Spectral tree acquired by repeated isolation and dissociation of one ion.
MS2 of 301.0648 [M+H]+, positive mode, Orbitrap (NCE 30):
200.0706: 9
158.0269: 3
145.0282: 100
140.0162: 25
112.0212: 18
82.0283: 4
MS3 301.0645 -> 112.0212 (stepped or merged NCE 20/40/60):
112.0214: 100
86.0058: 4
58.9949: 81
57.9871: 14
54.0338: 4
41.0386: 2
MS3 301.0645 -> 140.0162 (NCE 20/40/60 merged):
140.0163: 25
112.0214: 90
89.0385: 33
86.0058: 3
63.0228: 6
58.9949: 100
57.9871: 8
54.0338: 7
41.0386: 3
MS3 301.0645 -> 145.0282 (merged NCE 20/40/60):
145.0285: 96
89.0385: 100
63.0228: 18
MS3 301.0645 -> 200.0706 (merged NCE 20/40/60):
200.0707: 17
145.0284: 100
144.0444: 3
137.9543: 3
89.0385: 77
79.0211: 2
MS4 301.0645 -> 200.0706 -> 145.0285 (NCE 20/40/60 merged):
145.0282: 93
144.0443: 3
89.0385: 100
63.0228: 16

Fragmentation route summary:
C15H13N2O3S+ -(C10H7NO3)-> C5H6NS+
C15H13N2O3S+ -(C9H7NO2)-> C6H6NOS+
C15H13N2O3S+ -(C6H8N2OS)-> C9H5O2+
C15H13N2O3S+ -(C3H3NOS)-> C12H10NO2+ -(C3H5N)-> C9H5O2+
- Which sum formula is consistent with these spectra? C15H12N2O3S
- SMILES: O=C(c1cc2ccccc2o1)N1CC(Oc2nccs2)C1
